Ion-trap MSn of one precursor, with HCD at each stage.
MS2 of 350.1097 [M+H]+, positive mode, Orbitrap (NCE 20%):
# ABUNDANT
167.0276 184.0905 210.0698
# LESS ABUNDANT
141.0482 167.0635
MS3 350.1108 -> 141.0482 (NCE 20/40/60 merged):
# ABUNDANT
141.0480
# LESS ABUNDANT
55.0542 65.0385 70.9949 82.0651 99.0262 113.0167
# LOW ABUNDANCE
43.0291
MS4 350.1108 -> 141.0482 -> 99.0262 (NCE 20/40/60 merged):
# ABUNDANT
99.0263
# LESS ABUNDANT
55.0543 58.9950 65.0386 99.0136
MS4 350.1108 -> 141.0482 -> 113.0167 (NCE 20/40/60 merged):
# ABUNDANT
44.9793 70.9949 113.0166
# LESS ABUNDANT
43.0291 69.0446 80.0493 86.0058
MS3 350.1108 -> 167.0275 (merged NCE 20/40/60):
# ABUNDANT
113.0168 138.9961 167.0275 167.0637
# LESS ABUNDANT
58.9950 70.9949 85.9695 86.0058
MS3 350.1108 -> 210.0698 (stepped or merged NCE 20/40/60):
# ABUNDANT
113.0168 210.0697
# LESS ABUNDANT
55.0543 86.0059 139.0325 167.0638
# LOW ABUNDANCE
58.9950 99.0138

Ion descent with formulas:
C15H20N5OS2+ -(C9H11N3OS)-> C6H9N2S+ -(CH2N2)-> C5H7S+
C15H20N5OS2+ -(C9H11N3OS)-> C6H9N2S+ -(C2H4)-> C4H5N2S+
C15H20N5OS2+ -(C8H13N3S)-> C7H7N2OS+
C15H20N5OS2+ -(C6H8N2S)-> C9H12N3OS+
Formula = C15H19N5OS2
Smiles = C1CC1c1csc(NC(=O)NC2CCN(c3nccs3)CC2)n1
